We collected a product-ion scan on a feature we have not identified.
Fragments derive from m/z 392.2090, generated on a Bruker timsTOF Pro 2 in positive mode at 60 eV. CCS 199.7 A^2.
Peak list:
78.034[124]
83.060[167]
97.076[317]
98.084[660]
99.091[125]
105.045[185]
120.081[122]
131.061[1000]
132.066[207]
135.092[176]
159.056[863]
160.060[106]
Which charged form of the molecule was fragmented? [M+H]+. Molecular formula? C22H25N5O2. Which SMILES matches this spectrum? Cc1ccccc1NC(=O)CN1CCN(Cc2cc(=O)n3ccccc3n2)CC1. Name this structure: N-(2-methylphenyl)-2-[4-({4-oxo-4H-pyrido[1,2-a]pyrimidin-2-yl}methyl)piperazin-1-yl]acetamide.
